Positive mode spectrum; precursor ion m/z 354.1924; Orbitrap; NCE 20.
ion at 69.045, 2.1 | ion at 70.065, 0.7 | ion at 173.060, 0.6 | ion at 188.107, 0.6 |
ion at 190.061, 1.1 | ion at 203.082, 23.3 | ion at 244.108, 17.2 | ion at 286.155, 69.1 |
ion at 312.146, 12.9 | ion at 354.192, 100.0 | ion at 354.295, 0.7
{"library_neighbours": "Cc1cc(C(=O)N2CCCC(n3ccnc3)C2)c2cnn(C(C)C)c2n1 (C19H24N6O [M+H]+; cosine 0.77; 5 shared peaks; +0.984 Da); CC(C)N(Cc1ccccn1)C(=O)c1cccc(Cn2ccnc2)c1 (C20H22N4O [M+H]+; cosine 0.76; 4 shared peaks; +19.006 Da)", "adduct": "[M+H]+", "formula": "C19H23N5O2", "smiles": "n1oc2nc(C)cc(C(=O)N3CCCC(n4ccnc4)C3)c2c1C(C)C"}
